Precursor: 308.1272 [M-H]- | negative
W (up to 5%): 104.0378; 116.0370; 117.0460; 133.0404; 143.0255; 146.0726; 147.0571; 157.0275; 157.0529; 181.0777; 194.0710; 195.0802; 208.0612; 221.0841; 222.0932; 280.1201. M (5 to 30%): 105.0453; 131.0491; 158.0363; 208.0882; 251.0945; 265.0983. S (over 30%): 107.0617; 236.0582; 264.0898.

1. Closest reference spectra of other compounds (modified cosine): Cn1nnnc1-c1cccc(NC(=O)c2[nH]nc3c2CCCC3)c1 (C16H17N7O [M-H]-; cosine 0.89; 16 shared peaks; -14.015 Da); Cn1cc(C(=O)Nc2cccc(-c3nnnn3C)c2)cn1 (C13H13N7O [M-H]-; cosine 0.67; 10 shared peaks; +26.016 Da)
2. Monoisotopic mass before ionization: 309.1338
3. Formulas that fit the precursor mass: C13H24ClNO5 (+0.6 ppm), C15H15N7O (+2.2 ppm), C15H23N3S2 (+3.7 ppm), C14H20ClN5O (-3.8 ppm); 34 CHNOPSFCl formulas within 10 ppm
4. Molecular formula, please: C15H15N7O
5. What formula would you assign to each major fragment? 208.0882 C13H10N3-; 133.0404 C7H5N2O-; 117.0460 C7H5N2-; 107.0617 C6H7N2-; 105.0453 C6H5N2-
6. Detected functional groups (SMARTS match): amide, benzene ring, pyrazole
7. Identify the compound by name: N-[3-(1-methyl-1H-1,2,3,4-tetrazol-5-yl)phenyl]-1H,4H,5H,6H-cyclopenta[c]pyrazole-3-carboxamide
8. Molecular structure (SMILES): Cn1nnnc1-c1cccc(NC(=O)c2n[nH]c3c2CCC3)c1
9. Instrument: Bruker timsTOF Pro 2
10. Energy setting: 40 eV
11. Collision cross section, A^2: 176.2
